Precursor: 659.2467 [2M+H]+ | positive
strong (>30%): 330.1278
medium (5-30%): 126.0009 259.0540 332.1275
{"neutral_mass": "329.1198", "formula": "C17H19N3O2S", "fragments": "126.0009 C5H4NOS+", "smiles": "Cc1nc(C(=O)Nc2cccc(C(=O)N3CCCC3)c2C)cs1", "instrument": "Bruker timsTOF Pro 2", "collision_energy": "40 eV", "ccs": "258.6"}
